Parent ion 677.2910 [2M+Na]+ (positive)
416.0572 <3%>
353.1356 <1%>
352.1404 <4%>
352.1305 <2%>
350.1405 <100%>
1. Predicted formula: C16H25NO4S
2. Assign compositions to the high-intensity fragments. 350.1405 C16H25NNaO4S+
3. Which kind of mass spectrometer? Bruker timsTOF Pro 2
4. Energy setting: 60 eV
5. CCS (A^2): 268.3
